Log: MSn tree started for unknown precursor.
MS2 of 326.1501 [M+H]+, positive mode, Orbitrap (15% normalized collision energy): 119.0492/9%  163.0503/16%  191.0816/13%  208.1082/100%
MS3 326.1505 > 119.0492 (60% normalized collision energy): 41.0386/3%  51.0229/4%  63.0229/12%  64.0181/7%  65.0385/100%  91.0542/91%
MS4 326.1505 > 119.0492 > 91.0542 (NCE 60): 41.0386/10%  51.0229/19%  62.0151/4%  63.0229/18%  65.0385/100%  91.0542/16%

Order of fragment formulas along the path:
C18H20N3O3+ -(C10H13N3O2)-> C8H7O+ -(CO)-> C7H7+
Q: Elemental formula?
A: C18H19N3O3
Q: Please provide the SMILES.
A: CN(C)C(=O)c1cccc(NC(=O)NC2COc3ccccc32)c1
